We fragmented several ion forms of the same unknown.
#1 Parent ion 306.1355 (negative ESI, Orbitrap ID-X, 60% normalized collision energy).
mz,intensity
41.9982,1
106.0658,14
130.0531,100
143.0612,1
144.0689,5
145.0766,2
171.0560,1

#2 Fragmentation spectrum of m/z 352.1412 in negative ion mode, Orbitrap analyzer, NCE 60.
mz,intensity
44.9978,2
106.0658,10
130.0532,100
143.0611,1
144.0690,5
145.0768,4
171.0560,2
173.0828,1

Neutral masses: 307.1428 from 306.1355 as [M-H]-, 307.1430 from 352.1412 as [M+HCOO]-.
Formula	C17H17N5O
Fragments	from the [M-H]- precursor, 130.0531 C8H6N2-, 106.0658 C7H8N-
Smiles	Cc1cn(-c2ccc(NC(=O)Nc3ccccc3C)cc2)nn1
Name	DDX3-IN-1
